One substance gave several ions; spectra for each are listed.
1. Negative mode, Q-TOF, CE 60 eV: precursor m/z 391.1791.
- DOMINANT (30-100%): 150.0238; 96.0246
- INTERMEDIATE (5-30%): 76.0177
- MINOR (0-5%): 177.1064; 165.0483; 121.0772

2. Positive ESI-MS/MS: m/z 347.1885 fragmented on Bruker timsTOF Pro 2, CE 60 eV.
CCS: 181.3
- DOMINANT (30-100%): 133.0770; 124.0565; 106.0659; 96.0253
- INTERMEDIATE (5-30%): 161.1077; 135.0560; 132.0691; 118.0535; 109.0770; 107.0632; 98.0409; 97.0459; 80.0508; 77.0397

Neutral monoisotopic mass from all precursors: 346.1809 from 391.1791 as [M+HCOO]-, 346.1812 from 347.1885 as [M+H]+.
Composition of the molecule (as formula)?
C18H23FN4O2
Top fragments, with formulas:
from the [M+HCOO]- precursor, 150.0238 C7H3FN2O-, 96.0246 C5H3FN-, 76.0177 C5H2N-
Putative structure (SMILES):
CCn1cc(C(=O)NC(C)c2cncc(F)c2)c(C2CCOCC2)n1
